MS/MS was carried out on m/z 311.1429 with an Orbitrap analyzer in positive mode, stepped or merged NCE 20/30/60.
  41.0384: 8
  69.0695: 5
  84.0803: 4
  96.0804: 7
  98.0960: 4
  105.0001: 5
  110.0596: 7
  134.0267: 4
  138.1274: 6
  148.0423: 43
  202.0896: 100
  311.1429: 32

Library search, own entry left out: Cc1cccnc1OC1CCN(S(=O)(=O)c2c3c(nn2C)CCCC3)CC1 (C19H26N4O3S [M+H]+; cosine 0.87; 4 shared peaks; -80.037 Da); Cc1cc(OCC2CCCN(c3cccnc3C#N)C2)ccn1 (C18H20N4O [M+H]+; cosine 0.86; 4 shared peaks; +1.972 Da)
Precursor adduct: [M+H]+
Which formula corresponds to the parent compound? C15H22N2O3S
Is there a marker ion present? 84.0803 = tetrahydropyridinium (piperidine type)
Unsaturation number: 6
Proposed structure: Cc1cccc(OCC2CCCN(S(=O)(=O)C3CC3)C2)n1
